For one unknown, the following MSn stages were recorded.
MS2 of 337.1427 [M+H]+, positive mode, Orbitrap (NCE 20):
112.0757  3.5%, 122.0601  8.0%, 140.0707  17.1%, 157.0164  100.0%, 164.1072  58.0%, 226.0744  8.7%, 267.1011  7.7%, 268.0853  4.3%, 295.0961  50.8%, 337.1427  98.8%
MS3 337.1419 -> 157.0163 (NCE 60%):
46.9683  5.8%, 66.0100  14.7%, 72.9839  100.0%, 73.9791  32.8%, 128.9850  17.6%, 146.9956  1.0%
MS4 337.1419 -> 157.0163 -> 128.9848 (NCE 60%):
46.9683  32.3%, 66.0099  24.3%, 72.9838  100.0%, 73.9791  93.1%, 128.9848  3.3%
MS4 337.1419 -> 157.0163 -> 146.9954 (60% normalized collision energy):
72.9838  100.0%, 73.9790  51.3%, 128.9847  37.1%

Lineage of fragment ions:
C16H22ClN4O2+ -(C10H16N2O)-> C6H6ClN2O+ -(C2H4)-> C4H2ClN2O+
Elemental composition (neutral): C16H21ClN4O2. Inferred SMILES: CCn1ncc(Cl)c1C(=O)N1CCCC1c1cc(C(C)C)no1. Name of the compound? 5-[1-(4-CHLORO-1-ETHYL-1H-PYRAZOLE-5-CARBONYL)PYRROLIDIN-2-YL]-3-(PROPAN-2-YL)-1,2-OXAZOLE.
